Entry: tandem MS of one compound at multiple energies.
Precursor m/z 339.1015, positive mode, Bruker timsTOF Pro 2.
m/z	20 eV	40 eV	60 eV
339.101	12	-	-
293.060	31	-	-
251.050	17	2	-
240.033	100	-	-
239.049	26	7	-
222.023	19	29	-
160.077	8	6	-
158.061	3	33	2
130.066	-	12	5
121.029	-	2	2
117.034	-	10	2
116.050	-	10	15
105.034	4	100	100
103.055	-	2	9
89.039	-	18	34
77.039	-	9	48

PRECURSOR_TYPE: [M+H]+. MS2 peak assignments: 293.060 C13H13N2O4S+; 251.050 C11H11N2O3S+; 239.049 C10H11N2O3S+; 222.023 C10H8NO3S+; 158.061 C10H8NO+; 130.066 C9H8N+; 116.050 C8H6N+; 77.039 C6H5+. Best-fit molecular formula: C15H18N2O5S. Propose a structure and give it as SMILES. CCOC(=O)CCNS(=O)(=O)c1nc(C)oc1-c1ccccc1. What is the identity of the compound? ethyl 3-(2-methyl-5-phenyl-1,3-oxazole-4-sulfonamido)propanoate.
